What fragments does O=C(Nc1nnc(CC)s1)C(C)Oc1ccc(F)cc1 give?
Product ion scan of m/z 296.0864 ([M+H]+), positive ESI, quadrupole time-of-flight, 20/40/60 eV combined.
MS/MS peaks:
+++ (> 30 %) at m/z 129.0362 156.0596 185.0625 296.0867.
++ (5–30 %) at m/z 70.0528 73.0108 75.0229 84.9855 91.0542 95.0294 109.0452 111.0608 113.0172 128.0286 139.0556 158.0553.
CCS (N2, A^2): 169.3
